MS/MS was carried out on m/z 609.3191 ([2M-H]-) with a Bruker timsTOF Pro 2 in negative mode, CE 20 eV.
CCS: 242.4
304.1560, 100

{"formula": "C17H23NO4"}
